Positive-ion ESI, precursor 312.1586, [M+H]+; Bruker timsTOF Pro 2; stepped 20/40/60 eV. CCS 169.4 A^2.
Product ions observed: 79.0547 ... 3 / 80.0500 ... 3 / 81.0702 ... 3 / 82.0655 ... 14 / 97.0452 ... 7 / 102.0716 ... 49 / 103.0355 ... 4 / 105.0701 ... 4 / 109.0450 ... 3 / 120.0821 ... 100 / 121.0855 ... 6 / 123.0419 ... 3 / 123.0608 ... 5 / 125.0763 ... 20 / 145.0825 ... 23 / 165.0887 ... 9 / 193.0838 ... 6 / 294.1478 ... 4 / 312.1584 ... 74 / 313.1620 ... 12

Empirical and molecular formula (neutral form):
C14H21F4NO2
Proposed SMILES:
C1(CC(=O)N2CC(F)CC2CO)CCC(C(F)(F)F)CC1
